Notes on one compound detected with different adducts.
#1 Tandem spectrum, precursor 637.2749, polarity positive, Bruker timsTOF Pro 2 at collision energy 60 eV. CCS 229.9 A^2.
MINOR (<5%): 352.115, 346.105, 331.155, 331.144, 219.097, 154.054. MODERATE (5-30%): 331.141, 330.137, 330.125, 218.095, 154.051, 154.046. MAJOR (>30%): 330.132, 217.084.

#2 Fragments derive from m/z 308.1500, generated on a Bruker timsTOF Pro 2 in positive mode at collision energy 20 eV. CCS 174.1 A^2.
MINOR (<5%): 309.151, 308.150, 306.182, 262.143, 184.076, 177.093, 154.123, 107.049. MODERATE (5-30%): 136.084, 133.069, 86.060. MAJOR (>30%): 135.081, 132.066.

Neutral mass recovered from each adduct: 307.1428 from 637.2749 as [2M+Na]+; 307.1427 from 308.1500 as [M+H]+.
formula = C16H21NO5
fragments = from the [M+H]+ precursor, 135.081 C9H11O+; 132.066 C5H10NO3+; 107.049 C7H7O+; 86.060 C4H8NO+
smiles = CCOc1ccc(CCC(=O)N2CCOCC2C(=O)O)cc1
